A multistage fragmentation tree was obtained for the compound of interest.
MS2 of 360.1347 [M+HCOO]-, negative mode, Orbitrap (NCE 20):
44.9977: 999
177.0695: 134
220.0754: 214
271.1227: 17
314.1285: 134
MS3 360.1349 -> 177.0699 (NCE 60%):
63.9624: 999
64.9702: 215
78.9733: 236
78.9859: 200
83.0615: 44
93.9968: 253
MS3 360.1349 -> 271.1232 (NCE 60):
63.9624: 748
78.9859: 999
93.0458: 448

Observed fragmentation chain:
C13H22N5O5S- -(C7H9N3O3)-> C6H13N2O2S-
Question: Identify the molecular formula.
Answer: C12H21N5O3S
Question: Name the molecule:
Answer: 4-methanesulfonyl-N-[(3-methyl-1H-pyrazol-4-yl)methyl]-1,4-diazepane-1-carboxamide
Question: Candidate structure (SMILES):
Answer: Cc1[nH]ncc1CNC(=O)N1CCCN(S(C)(=O)=O)CC1
